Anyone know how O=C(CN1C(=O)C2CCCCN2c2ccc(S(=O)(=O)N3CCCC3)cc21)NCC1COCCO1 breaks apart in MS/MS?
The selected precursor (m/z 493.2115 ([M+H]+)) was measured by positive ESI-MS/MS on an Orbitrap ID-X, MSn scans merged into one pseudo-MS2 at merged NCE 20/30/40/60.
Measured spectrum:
|Peak m/z|rel. int.|Annotation|
|---:|---:|---:|
|158.0839|0.144||
|159.0917|0.066||
|186.1153|0.237|C12H14N2+|
|187.1230|0.508|C12H15N2+|
|199.1231|0.090|C13H15N2+|
|201.1024|0.167|C12H13N2O+|
|214.1103|0.104||
|229.0973|0.235|C13H13N2O2+|
|243.1129|0.223|C14H15N2O2+|
|257.0919|0.075|C14H13N2O3+|
|292.1116|0.156|C14H18N3O2S+|
|307.0750|0.079|C14H15N2O4S+|
|320.1430|1.000|C16H22N3O2S+|
|374.1713|0.110||
|376.1326|0.643|C18H22N3O4S+|
|493.2115|0.084|C23H33N4O6S+|
